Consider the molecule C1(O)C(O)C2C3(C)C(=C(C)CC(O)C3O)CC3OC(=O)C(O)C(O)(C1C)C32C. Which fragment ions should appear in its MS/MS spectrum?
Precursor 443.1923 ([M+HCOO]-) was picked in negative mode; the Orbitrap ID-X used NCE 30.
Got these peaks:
44.998 : 60 <CHO2->; 75.008 : 16 <C2H3O3->; 317.174 : 22 <C19H25O4->; 333.169 : 7 <C19H25O5->; 335.184 : 8 <C19H27O5->; 361.163 : 17 <C20H25O6->; 379.174 : 100 <C20H27O7->; 397.185 : 11 <C20H29O8->
